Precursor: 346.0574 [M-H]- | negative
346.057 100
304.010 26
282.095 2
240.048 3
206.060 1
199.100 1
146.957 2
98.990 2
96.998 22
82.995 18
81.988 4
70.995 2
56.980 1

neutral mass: 347.0650
formula: C17H17NO3S2
fragments: 304.010 C14H10NO3S2-; 82.995 C4H3S-; 81.988 C4H2S-
smiles: CC1CCc2oc3ccc(NS(=O)(=O)c4cccs4)cc3c2C1
instrument: Orbitrap ID-X
collision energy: stepped or merged NCE 20/60
